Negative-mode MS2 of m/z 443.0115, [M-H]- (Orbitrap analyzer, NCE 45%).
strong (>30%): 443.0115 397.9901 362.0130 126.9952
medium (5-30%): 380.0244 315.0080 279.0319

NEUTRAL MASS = 444.0199
FORMULA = C22H15Cl3N2O2
FRAGMENTS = 397.9901 C21H11Cl3NO-; 380.0244 C21H12Cl2NO2-; 362.0130 C21H10Cl2NO-; 315.0080 C16H9Cl2N2O-; 279.0319 C16H8ClN2O-; 126.9952 C6H4ClO-
SMILES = c1c(Cl)ccc(O)c1C(=O)Nc1cc(Cl)c(C(C#N)c2ccc(Cl)cc2)cc1C
NAME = ZT-1a
